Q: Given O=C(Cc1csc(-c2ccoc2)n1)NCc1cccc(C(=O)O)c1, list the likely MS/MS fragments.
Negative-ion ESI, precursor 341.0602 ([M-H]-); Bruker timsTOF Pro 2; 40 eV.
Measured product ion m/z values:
65.999;3
70.996;100
78.035;3
78.038;2
92.014;41
124.994;12 (C5H3NOS-)
132.044;8 (C8H6NO-)
132.054;3
136.023;15 (C7H6NS-)
138.001;17 (C6H4NOS-)
164.018;90 (C8H6NOS-)
176.039;3
